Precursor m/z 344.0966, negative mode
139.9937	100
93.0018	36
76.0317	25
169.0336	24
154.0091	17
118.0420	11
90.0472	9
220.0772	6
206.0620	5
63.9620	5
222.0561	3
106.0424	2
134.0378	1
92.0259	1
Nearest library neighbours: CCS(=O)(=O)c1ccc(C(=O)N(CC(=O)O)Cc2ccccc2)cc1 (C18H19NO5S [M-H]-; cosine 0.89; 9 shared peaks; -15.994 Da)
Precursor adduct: [M-H]-
Based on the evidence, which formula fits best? C18H19NO4S
Determine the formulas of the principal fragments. 139.9937 C6H4O2S-; 93.0018 C2H5O2S-; 76.0317 C6H4-
Structural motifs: amide, sulfone, benzene ring
Structure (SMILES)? CCS(=O)(=O)c1ccc(C(=O)NC2(c3ccccc3)COC2)cc1
MS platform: Bruker timsTOF Pro 2
CE: 60 eV
CCS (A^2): 186.4
